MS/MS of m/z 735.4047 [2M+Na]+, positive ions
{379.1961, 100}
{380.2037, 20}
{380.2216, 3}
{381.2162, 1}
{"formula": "C17H24N8O", "fragments": "379.1961 C17H24N8NaO+", "instrument": "Bruker timsTOF Pro 2", "collision_energy": "40 eV", "ccs": "269.0"}
